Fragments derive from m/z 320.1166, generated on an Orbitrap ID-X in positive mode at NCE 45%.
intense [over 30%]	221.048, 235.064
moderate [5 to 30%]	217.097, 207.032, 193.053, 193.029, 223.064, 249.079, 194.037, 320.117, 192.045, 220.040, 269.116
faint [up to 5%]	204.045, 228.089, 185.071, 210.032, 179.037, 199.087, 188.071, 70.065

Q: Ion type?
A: [M+H]+
Q: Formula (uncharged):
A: C16H18ClN3O2
Q: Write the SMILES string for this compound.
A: COc1ccc2ncc(Cl)c(N(C)CC(=O)NC3CC3)c2c1
